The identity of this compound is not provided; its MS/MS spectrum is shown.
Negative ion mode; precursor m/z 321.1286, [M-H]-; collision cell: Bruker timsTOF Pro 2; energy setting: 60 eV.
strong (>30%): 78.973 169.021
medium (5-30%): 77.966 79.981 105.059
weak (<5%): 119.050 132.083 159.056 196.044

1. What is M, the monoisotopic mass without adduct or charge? 322.1351
2. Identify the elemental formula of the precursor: C16H21N2O3S-
3. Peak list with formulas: 169.021 C7H7NO2S-; 79.981 H2NO2S-; 78.973 HNO2S-
4. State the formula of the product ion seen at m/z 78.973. HNO2S-
5. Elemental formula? C16H22N2O3S
6. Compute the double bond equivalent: 7
7. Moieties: amide, sulfonamide, benzene ring
8. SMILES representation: Cc1ccc(S(N)(=O)=O)c(C(=O)N(C2CC2)C(C)C2CC2)c1
